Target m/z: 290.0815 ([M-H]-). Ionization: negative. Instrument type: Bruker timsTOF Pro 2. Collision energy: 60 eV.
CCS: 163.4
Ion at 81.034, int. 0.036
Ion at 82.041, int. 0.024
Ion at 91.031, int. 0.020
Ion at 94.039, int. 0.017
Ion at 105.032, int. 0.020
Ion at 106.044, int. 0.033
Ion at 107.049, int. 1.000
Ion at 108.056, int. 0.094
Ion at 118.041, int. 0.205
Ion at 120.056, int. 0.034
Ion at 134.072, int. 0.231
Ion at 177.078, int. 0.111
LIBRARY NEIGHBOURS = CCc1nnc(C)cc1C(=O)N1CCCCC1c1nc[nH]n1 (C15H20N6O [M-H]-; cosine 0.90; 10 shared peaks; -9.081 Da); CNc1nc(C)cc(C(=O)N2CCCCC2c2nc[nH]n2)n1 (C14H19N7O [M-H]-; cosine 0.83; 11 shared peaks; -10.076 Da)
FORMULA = C13H14ClN5O
FRAGMENTS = 177.078 C8H9N4O-; 134.072 C7H8N3-; 118.041 C6H4N3-
RDBE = 9
SMILES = O=C(c1ccncc1Cl)N1CCCCC1c1nc[nH]n1
